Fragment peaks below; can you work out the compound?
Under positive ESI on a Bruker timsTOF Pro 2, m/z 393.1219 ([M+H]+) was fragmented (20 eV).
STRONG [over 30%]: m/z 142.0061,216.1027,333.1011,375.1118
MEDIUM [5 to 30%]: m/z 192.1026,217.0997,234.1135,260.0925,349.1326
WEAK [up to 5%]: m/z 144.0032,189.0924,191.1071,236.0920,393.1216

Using [M+H]+, the arithmetic 393.1219 - 1.0073 gives 392.1146 Da for M.
Considering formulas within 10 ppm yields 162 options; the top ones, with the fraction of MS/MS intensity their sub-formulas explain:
C12H21ClN8O3S +0.1 ppm, 100%
C11H21N8O4PS +0.5 ppm, 100%
C10H23ClFN6O5P +1.6 ppm, 100%
C19H21ClN2O5 +1.8 ppm, 100%
Candidate C19H21ClN2O5 preferred (+1.8 ppm, RDBE 10); candidates such as C12H21ClN8O3S achieve the same coverage only with more heteroatom kinds.
Explained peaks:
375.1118 C19H20ClN2O4+, loss of water (H2O)
349.1326 C18H22ClN2O3+, loss of carbon dioxide (CO2)
333.1011 C17H18ClN2O3+, loss of acetic acid (C2H4O2)
260.0925 C14H14NO4+, loss of C5H8ClNO
236.0920 C12H14NO4+, loss of C7H8ClNO
234.1135 C13H16NO3+, loss of C6H6ClNO2
216.1027 C13H14NO2+, loss of C6H8ClNO3
192.1026 C11H14NO2+, loss of C8H8ClNO3
142.0061 C6H5ClNO+, loss of C13H17NO4
Which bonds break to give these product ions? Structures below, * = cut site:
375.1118 *C(=O)CC1c2cc(OC)c(OC)cc2CCN1C(=O)c1cc(Cl)cn1C
349.1326 *CC1c2cc(OC)c(OC)cc2CCN1C(=O)c1cc(Cl)cn1C
333.1011 *C1c2cc(OC)c(OC)cc2CCN1C(=O)c1cc(Cl)cn1C
260.0925 *C(=O)CC1c2cc(OC)c(OC)cc2CCN1C(*)=O
The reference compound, COc1cc2c(cc1OC)C(CC(=O)O)N(C(=O)c1cc(Cl)cn1C)CC2, has the formula C19H21ClN2O5.
